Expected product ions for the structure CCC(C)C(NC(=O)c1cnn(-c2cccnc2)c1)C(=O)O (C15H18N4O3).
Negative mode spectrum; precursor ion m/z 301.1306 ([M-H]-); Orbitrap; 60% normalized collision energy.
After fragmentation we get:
117.0460 = 100%
93.0459 = 93%
50.0034 = 58% (C3N-)
144.0570 = 34% (C8H6N3-)
65.9984 = 9%
145.0411 = 4%
41.9983 = 4% (CNO-)
170.0364 = 3% (C9H4N3O-)
